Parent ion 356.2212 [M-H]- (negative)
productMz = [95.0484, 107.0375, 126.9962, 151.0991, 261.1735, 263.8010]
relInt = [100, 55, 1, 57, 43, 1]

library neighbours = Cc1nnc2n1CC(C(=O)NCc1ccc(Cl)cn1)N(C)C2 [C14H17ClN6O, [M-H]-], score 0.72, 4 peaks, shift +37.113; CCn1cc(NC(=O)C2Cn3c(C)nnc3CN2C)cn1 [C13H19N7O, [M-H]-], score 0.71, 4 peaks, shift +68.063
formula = C18H27N7O
precursor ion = C18H26N7O-
smiles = Cc1nnc2n1CC(C(=O)Nc1cn(C)nc1C1CCCCC1)N(C)C2
instrument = Bruker timsTOF Pro 2
collision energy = 60 eV
ccs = 217.2
